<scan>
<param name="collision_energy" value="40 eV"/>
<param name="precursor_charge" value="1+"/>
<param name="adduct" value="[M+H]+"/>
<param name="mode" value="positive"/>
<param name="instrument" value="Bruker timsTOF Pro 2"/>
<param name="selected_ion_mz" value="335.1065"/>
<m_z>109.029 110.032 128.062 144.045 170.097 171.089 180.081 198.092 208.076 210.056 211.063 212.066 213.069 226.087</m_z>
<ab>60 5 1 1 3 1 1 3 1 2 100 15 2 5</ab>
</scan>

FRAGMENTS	226.087 C14H12NO2+; 211.063 C13H9NO2+; 109.029 C6H5O2+
FORMULA	C16H18N2O4S
RDBE	9
GROUPS	amide; sulfonamide; benzene ring; furan
SMILES	CCNS(=O)(=O)c1ccc2c(c1)N(C(=O)c1occc1C)CC2
